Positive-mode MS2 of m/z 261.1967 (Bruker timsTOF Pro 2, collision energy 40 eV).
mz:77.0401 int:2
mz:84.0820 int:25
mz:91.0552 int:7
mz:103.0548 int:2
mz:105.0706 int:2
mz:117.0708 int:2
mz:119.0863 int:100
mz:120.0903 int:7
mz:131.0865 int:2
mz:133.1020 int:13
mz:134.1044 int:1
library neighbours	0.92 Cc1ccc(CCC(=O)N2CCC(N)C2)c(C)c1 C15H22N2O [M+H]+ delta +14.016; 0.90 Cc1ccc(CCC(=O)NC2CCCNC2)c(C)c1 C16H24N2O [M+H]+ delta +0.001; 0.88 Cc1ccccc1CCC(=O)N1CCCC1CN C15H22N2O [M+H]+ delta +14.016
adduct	[M+H]+
formula	C16H24N2O
precursor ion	C16H25N2O+
fragments	133.1020 C10H13+; 119.0863 C9H11+; 91.0552 C7H7+; 84.0820 C5H10N+
diagnostic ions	91.0552 = benzyl/tropylium; 84.0820 = tetrahydropyridinium (piperidine type)
groups	amide, primary amine, benzene ring, piperidine
smiles	Cc1ccc(CCC(=O)N2CCC(N)CC2)c(C)c1
